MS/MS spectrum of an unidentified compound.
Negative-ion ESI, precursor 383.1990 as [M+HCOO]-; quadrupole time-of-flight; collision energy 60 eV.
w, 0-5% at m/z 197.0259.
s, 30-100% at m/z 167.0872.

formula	C21H26N2O2
smiles	CC(NC(=O)Cc1ccc(-c2ccccc2)cc1)C1(O)CCNCC1
